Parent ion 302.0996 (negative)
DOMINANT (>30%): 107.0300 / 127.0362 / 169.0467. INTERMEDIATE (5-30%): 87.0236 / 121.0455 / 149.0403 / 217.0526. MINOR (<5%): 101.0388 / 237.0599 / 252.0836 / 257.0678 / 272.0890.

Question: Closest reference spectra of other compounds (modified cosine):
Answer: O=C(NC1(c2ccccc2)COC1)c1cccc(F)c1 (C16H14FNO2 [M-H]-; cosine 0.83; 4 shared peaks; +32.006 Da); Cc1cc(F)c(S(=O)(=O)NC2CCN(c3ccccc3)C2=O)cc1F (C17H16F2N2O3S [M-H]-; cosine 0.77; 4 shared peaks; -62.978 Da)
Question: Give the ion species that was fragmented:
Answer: [M-H]-
Question: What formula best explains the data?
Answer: C17H15F2NO2
Question: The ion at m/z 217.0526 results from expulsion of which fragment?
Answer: C2H7F2O
Question: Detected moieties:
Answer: amide; benzene ring
Question: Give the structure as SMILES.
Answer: c1cccc(C2(NC(=O)c3ccc(C(F)F)cc3)COC2)c1
Question: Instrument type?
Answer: Bruker timsTOF Pro 2
Question: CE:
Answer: 40 eV
Question: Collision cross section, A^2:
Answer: 182.4
